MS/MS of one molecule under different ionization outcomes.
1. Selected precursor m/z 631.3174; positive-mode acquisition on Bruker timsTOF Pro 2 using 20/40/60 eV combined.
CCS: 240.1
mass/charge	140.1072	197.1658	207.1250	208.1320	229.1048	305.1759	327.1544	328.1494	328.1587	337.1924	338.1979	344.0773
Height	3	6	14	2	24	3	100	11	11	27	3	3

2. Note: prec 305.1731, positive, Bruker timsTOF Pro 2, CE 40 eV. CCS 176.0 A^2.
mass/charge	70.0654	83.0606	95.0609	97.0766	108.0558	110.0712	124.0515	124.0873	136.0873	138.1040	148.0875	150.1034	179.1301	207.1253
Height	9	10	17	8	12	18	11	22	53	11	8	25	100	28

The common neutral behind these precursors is 304.1641 from 631.3174 as [2M+Na]+, 304.1658 from 305.1731 as [M+H]+.
FORMULA	C14H20N6O2
FRAGMENTS	from the [2M+Na]+ precursor, 327.1544 C14H20N6NaO2+; 207.1250 C10H15N4O+
SMILES	C1CN(C(C)c2nc(CC)no2)CC(=O)N1c1cnn(C)c1
